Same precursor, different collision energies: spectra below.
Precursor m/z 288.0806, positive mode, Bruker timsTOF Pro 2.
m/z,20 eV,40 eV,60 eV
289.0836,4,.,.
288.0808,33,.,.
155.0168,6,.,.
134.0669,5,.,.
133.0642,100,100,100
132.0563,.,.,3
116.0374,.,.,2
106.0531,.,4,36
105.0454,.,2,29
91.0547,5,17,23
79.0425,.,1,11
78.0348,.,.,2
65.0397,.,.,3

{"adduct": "[M+H]+", "fragments": "91.0547 C7H7+", "formula": "C14H13N3O2S", "smiles": "Cc1ccccc1S(=O)(=O)Nc1nc2ccccc2[nH]1"}
